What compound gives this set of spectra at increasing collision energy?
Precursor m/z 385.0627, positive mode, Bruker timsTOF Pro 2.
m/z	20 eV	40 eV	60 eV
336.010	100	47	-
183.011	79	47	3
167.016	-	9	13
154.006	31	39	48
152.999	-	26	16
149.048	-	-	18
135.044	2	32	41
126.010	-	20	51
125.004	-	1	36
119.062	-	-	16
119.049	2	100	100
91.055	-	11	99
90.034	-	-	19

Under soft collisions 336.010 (C15H11ClNO4S+) leads; under hard collisions 119.049 (C8H7O+) leads.
1. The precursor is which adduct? [M+NH4]+
2. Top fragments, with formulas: 336.010 C15H11ClNO4S+; 183.011 C8H7O3S+; 167.016 C8H7O2S+; 154.006 C7H5ClNO+; 152.999 C7H5O2S+; 135.044 C8H7O2+; 126.010 C6H5ClN+; 125.004 C6H5OS+
3. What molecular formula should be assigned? C16H14ClNO5S
4. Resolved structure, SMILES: COC(=O)c1cc(NS(=O)(=O)c2ccc3c(c2)CCO3)ccc1Cl
5. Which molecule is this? methyl 2-chloro-5-(2,3-dihydro-1-benzofuran-5-sulfonamido)benzoate
